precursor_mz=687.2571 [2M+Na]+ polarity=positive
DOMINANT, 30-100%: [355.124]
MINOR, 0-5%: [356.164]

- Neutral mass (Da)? 332.1336
- What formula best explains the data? C18H18F2N2O2
- Instrument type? Bruker timsTOF Pro 2
- Energy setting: 60 eV
- Collision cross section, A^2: 252.9
